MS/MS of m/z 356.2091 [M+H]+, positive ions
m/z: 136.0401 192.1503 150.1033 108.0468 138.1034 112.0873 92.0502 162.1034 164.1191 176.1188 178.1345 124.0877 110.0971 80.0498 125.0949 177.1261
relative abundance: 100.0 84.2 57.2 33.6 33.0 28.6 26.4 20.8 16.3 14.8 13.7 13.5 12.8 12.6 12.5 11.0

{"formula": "C19H25N5O2", "fragments": "192.1503 C11H18N3+; 150.1033 C8H12N3+; 138.1034 C7H12N3+; 136.0401 C7H6NO2+; 108.0468 C6H6NO+", "rdbe": "10", "smiles": "Cc1cncc(C(=O)N2CC(c3nc(C(C)C)n[nH]3)C(C3CC3)C2)c1O", "instrument": "Bruker timsTOF Pro 2", "collision_energy": "60 eV", "ccs": "187.6"}
